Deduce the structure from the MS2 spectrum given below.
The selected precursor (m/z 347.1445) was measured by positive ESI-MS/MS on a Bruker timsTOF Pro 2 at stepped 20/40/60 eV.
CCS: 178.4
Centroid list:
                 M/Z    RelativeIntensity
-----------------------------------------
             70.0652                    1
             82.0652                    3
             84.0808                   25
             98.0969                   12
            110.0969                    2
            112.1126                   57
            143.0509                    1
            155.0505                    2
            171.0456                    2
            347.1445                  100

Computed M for [M+H]+: 347.1445 - 1.0073 = 346.1372
Formula: C15H23FN2O4S, +2.8 ppm, RDBE 5 (one of 79 candidates at 10 ppm).
Which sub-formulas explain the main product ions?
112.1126 C7H14N+, loss of C8H10FNO4S
98.0969 C6H12N+, loss of C9H12FNO4S
84.0808 C5H10N+, loss of C10H14FNO4S
Suggested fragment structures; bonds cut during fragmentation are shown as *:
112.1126 *CC1CCCN1CC
98.0969 *C1CCCN1CC
Solution: N-[(1-ethylpyrrolidin-2-yl)methyl]-2-fluoro-4,5-dimethoxybenzene-1-sulfonamide (C15H23FN2O4S), SMILES CCN1CCCC1CNS(=O)(=O)c1cc(OC)c(OC)cc1F.
